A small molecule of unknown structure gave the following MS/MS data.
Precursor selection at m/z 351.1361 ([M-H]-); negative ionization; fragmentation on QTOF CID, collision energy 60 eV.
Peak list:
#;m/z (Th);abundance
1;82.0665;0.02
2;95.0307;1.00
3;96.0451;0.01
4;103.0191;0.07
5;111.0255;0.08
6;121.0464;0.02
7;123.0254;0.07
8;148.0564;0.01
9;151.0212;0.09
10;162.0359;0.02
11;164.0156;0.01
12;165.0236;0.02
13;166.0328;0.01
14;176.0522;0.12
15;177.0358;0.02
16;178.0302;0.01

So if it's [M-H]-, the molecule itself is 351.1361 + 1.0073 = 352.1434 Da.
Only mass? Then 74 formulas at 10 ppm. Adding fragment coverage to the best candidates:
C17H21FN2O5 -0.2 ppm, 99%
C11H22FN6O4P +2.7 ppm, 90%
C18H22F2N2OS +3.7 ppm, 98%
C18H17FN6O -4.0 ppm, 94%
C10H19ClF2N10 -4.8 ppm, 95%
Tied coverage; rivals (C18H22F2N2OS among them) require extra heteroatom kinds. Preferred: C17H21FN2O5, -0.2 ppm, RDBE 8.
Main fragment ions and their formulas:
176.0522 C10H7FNO-, loss of C7H13NO4
151.0212 C8H4FO2-, loss of C9H16N2O3
123.0254 C7H4FO-, loss of C10H16N2O4
111.0255 C6H4FO-, loss of C11H16N2O4
103.0191 C7H3O-, loss of C10H17FN2O4
95.0307 C6H4F-, loss of C11H16N2O5
Answer: C17H21FN2O5, COc1ccc(F)cc1C(=O)N1CCN(C2(C(=O)O)CCOC2)CC1
No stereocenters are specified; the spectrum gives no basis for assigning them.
